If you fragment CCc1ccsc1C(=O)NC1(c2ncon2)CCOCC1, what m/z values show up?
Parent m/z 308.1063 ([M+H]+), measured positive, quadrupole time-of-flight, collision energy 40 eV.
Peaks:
dominant: 139.0215
intermediate: 97.0110; 111.0266
minor: 77.0392; 121.0112
